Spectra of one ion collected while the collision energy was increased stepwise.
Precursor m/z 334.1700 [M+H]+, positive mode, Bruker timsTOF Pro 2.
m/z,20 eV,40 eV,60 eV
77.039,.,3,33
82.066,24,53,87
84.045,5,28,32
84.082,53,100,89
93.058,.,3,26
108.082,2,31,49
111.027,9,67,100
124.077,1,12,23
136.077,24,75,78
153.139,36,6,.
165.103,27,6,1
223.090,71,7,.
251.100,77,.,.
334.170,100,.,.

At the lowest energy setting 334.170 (C16H24N5OS+) is the base peak; at the highest, 111.027 (C6H7S+) is.
FORMULA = C16H23N5OS
SMILES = c1(C)c(C(=O)N(C)CCc2cccs2)nnn1C1CCNCC1
NAME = N,5-dimethyl-1-(piperidin-4-yl)-N-[2-(thiophen-2-yl)ethyl]-1H-1,2,3-triazole-4-carboxamide
